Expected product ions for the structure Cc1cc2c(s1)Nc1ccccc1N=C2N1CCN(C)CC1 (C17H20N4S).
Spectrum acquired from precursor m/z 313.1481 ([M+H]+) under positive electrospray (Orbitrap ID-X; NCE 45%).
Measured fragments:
```
256.0910 1.00
84.0806 0.50
213.0487 0.26
282.1071 0.12
198.0250 0.10
42.0338 0.08
180.0685 0.04
169.0763 0.04
58.0650 0.03
223.1109 0.03
222.1032 0.03
239.0640 0.02
```
